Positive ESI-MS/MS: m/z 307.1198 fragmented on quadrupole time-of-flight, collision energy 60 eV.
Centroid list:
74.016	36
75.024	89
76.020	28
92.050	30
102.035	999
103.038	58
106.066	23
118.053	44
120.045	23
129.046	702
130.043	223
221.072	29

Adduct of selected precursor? [M+H]+
Top-ranked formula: C17H14N4O2
Assigned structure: CNC(=O)c1cccc(NC(=O)c2cnc3ccccc3n2)c1
Give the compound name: N-[3-(methylcarbamoyl)phenyl]quinoxaline-2-carboxamide
